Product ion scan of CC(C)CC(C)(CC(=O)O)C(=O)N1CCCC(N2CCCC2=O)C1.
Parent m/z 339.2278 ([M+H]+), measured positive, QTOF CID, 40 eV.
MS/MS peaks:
high [> 30 %]: 84.082 169.134
mid [5–30 %]: 83.087 125.097 195.113
low [≤ 5 %]: 98.061 107.086 110.061
Collision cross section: 179.6
